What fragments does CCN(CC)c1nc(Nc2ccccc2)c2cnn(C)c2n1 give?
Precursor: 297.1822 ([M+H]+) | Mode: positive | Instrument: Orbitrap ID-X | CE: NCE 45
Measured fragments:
224.0930/164 C12H10N5+|225.1009/76 C12H11N5+|239.1038/172 C12H11N6+|240.1118/110 C12H12N6+|241.1195/442 C12H13N6+|253.1194/289 C13H13N6+|269.1507/1000 C14H17N6+|297.1823/174 C16H21N6+
